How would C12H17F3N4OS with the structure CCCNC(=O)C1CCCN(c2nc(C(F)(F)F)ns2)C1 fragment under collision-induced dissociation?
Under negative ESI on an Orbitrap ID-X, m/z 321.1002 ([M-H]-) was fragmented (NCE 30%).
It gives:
MAJOR: m/z 141.0491	226.1021
MODERATE: m/z 41.0142	140.1080 [C8H14NO-]	184.0802	192.1141	236.0476 [C8H9F3N3S-]	321.1003 [C12H16F3N4OS-]
MINOR: m/z 167.9850 [C3HF3N3S-]	250.0274 [C8H7F3N3OS-]
